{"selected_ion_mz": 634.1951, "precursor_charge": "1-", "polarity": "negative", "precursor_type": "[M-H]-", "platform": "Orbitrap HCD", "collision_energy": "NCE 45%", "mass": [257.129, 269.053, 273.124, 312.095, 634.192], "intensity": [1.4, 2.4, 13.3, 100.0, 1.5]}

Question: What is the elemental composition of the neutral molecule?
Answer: C29H32F3N5O6S
Question: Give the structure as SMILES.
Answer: Cc1cc(N2C(=O)NC(=O)C2(C)C)cc(C)c1CCS(=O)(=O)N1CCC2(CC1)N=C(c1ccc(OC(F)(F)F)cc1)NC2=O
